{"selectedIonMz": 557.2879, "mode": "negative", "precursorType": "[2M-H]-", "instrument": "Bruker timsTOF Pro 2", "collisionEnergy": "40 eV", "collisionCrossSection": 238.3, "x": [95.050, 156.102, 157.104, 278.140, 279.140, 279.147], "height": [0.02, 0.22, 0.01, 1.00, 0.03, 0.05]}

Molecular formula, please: C15H21NO4. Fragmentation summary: 278.140 C15H20NO4-, 156.102 C8H14NO2-. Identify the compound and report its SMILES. O=C(CCc1ccco1)NC1(C(=O)O)CCCCCC1.
